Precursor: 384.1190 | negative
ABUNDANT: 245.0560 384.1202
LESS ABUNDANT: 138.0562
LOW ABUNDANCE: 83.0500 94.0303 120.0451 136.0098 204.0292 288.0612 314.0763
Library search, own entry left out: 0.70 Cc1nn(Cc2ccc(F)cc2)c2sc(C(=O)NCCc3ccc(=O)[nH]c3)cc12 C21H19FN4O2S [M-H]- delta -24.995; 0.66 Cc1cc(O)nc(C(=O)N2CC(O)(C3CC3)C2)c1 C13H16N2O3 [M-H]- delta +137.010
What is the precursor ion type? [M-H]-
Anyone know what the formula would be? C20H20FN3O2S
Precursor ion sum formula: C20H19FN3O2S-
Fragment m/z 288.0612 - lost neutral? C6H8O
Detected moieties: amide; alcohol; benzene ring; thiophene; pyrazole; aryl fluoride
Propose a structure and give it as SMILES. Cc1nn(Cc2ccc(F)cc2)c2sc(C(=O)NC3CC34CC(O)C4)cc12
Common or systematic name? 1-[(4-fluorophenyl)methyl]-N-{5-hydroxyspiro[2.3]hexan-1-yl}-3-methyl-1H-thieno[2,3-c]pyrazole-5-carboxamide
Instrument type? Bruker timsTOF Pro 2
Which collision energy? 20 eV
CCS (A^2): 201.0
